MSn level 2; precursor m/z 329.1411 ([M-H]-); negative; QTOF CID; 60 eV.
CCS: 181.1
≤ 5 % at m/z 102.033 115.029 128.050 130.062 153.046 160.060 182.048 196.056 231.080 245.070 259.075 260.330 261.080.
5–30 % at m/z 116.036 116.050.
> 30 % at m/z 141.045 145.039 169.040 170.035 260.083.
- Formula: C20H18N4O
- Compound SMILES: N#CCn1c(CN2CCCc3ccccc32)nc2ccccc2c1=O
